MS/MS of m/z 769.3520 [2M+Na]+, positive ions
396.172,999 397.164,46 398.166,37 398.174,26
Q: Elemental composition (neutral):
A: C20H27N3O2S
Q: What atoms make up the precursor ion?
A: C40H54N6NaO4S2+
Q: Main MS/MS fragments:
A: 396.172 C20H27N3NaO2S+
Q: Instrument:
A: Bruker timsTOF Pro 2
Q: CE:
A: 20 eV
Q: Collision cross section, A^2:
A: 273.0
